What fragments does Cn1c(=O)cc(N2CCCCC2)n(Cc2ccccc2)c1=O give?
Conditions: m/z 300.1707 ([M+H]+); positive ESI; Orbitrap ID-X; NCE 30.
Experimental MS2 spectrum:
mz_values <- c(91.0541, 179.0815, 208.1080, 300.1705)
intensity_values <- c(999, 112, 184, 163)
label <- c("C7H7+", "C9H11N2O2+", "C10H14N3O2+", "C17H22N3O2+")
